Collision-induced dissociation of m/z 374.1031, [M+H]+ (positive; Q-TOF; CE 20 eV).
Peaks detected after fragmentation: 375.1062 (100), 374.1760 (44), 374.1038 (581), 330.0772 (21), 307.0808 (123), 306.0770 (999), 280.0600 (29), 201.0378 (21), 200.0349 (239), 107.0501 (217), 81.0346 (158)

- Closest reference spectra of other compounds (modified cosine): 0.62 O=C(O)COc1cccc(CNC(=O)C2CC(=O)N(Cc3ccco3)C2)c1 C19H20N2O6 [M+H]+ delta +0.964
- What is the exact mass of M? 373.0950
- Empirical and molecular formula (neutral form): C22H15NO5
- Detected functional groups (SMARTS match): lactam; phenol; benzene ring; furan
- Structure, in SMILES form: c12oc3ccccc3c(=O)c1C(c1cccc(O)c1)N(Cc1ccco1)C2=O
